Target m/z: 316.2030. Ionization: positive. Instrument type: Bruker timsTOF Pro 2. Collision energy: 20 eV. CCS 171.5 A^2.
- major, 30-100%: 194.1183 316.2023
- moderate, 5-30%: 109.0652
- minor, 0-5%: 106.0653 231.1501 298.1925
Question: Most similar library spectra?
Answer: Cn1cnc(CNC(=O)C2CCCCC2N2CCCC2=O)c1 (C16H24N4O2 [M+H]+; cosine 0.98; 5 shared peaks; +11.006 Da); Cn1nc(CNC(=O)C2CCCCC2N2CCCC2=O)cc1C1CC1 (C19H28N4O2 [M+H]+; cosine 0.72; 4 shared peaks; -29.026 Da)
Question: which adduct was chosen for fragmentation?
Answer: [M+H]+
Question: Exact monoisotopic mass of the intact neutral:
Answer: 315.1947
Question: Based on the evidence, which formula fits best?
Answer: C18H25N3O2
Question: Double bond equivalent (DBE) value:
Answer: 8
Question: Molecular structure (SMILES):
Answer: C(Cc1ccccn1)NC(=O)C1CCCCC1N1CCCC1=O
